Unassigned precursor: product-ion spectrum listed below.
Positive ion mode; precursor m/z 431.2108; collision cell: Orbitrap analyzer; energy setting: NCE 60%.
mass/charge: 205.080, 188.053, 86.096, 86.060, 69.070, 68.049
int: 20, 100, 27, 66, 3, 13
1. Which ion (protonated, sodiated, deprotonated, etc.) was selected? [M+H]+
2. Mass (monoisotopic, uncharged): 430.2039
3. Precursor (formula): C22H31N4O3S+
4. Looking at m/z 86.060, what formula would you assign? C4H8NO+
5. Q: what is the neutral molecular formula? C22H30N4O3S
6. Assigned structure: CC(C)(C)C(N)C(=O)N1CC(O)CC1C(=O)NCc1ccc(-c2scnc2C)cc1
